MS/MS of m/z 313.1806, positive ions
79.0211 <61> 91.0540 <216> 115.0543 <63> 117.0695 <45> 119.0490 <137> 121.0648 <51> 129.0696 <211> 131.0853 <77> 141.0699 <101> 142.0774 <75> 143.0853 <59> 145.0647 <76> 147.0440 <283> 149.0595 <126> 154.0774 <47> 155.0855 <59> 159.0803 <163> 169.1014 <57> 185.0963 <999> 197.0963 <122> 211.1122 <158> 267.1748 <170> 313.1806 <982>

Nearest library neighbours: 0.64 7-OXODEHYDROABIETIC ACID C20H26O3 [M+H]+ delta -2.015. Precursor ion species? [M+H-H2O]+. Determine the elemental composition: C20H26O4. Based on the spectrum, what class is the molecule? Lipids and lipid-like molecules > Prenol lipids > Diterpenoids. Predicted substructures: carboxylic acid; ketone; alcohol; benzene ring. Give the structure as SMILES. CC(C)(O)c1ccc2c(c1)C(=O)CC1C(C)(C(=O)O)CCCC21C. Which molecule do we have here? 15-Hydroxy-7-oxodehydroabietic acid. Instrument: Orbitrap ID-X. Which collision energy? merged NCE 20/30/60.
